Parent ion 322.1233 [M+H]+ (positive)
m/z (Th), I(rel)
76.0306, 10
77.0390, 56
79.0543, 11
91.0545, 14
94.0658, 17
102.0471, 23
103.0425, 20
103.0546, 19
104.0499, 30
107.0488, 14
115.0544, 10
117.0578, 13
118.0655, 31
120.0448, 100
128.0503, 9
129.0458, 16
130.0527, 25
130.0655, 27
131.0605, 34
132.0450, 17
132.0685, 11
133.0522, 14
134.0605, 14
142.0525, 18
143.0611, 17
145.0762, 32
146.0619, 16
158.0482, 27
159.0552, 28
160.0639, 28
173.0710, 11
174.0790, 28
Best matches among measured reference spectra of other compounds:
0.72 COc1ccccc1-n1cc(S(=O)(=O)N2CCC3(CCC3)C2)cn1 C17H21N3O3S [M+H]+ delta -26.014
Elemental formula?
C15H19N3O3S
What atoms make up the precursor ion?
C15H20N3O3S+
Suggested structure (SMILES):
C1CC1CN(C)S(=O)(=O)c1cnn(-c2ccccc2OC)c1
Which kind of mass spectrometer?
Bruker timsTOF Pro 2
Energy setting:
60 eV
Collision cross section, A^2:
177.6
